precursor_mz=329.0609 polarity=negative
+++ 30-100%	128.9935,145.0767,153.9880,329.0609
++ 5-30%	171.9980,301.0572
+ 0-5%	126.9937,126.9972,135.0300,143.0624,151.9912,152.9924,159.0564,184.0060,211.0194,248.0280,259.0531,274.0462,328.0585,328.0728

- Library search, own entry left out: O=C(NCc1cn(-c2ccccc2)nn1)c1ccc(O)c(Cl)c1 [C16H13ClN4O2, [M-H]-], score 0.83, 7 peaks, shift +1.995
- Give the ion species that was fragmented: [M-H]-
- Formula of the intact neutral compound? C16H14N2O4S
- Which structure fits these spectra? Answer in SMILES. NS(=O)(=O)c1ccc(CNC(=O)c2cc3ccccc3o2)cc1
- Instrument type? Bruker timsTOF Pro 2
- CE: 20 eV
- CCS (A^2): 186.6
